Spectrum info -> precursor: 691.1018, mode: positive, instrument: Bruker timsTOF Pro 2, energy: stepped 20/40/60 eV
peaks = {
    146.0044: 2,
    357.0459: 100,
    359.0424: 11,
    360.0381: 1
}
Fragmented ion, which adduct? [2M+Na]+. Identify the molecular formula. C14H14N4O2S2. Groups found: thioether; thiophene. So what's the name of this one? 2-{[1-(3-cyclopropyl-1,2,4-oxadiazol-5-yl)ethyl]sulfanyl}-5-(3-methylthiophen-2-yl)-1,3,4-oxadiazole. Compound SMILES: CC(Sc1nnc(-c2sccc2C)o1)c1nc(C2CC2)no1.
